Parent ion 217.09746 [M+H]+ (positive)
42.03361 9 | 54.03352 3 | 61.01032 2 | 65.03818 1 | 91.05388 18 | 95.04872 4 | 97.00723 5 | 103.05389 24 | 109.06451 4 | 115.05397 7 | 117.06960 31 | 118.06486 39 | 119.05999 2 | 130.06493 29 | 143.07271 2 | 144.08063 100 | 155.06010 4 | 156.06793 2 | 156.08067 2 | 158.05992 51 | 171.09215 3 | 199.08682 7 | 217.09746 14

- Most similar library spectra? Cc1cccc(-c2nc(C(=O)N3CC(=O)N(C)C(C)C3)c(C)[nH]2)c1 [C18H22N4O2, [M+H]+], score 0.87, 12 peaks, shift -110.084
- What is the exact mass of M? 216.0899
- Which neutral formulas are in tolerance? C12H12N2O2 (+1.4 ppm), C7H15F3N2S (-2.9 ppm), C9H13FN2O3 (-3.9 ppm), C9H16ClF3 (+4.3 ppm)
- Neutral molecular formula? C12H12N2O2
- Which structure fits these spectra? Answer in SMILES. Cc1cccc(-c2nc(C(=O)O)c(C)[nH]2)c1
- Name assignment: 5-methyl-2-(3-methylphenyl)-1H-imidazole-4-carboxylic acid
- MS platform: Orbitrap ID-X
- Which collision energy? 60% (normalized)
